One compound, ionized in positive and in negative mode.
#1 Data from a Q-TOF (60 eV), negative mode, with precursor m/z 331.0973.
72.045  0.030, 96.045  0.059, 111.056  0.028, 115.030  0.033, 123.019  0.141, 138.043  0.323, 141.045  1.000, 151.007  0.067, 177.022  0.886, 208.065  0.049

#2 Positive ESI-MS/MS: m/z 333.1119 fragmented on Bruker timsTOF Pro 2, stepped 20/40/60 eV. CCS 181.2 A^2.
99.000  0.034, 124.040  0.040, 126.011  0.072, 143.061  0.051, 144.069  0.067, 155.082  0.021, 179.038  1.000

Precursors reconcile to 332.1046 from 331.0973 as [M-H]-, 332.1046 from 333.1119 as [M+H]+.
Empirical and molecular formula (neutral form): C16H17ClN4O2. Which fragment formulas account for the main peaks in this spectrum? from the [M-H]- precursor, 208.065 C10H11ClN3-, 177.022 C9H6ClN2-, 151.007 C7H4ClN2-, 141.045 C9H5N2-, 96.045 C5H6NO-. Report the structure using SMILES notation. c1c(Cl)ccc2[nH]c(C(C)N(C)C(=O)c3nc(C)oc3C)nc12. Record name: N-[1-(5-chloro-1H-1,3-benzodiazol-2-yl)ethyl]-N,2,5-trimethyl-1,3-oxazole-4-carboxamide.
